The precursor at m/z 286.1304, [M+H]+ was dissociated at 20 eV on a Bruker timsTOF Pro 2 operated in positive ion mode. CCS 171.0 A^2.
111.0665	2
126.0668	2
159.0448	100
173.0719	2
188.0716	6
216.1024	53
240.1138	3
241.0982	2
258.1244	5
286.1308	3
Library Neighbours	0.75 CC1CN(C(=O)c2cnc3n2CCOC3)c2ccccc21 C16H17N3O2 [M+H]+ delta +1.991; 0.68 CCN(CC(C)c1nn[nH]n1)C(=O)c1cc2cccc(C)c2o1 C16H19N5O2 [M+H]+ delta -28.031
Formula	C14H15N5O2
Fragments	216.1024 C13H14NO2+; 188.0716 C11H10NO2+; 159.0448 C10H7O2+
Rdbe	10
Smiles	Cc1cccc2cc(C(=O)NCCCc3nn[nH]n3)oc12
